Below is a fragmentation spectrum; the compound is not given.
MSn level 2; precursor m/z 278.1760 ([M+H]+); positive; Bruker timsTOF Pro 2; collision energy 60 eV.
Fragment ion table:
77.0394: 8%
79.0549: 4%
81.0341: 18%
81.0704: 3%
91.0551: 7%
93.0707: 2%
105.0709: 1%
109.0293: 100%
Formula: C16H23NO3
Smiles: c1oc(C)cc1C(=O)N1CCCC1C1CCCCC1O
